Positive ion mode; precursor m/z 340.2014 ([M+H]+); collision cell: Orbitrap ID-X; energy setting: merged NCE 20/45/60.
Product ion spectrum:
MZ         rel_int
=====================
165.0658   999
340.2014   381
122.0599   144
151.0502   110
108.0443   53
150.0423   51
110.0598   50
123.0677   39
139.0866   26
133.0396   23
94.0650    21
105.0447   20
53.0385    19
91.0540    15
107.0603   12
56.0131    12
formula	C20H25N3O2
smiles	COc1ccc(CNC(=O)NC2CCC(c3ccccc3)CC2)cn1
